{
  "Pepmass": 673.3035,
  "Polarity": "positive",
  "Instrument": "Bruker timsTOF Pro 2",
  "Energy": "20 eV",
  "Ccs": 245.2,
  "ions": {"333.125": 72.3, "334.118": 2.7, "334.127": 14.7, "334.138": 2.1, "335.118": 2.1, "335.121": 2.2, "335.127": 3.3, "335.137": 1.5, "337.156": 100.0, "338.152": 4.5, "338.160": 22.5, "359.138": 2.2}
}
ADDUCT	[2M+H]+
NEUTRAL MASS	336.1485
FORMULA	C17H21FN2O4
FRAGMENTS	337.156 C17H22FN2O4+
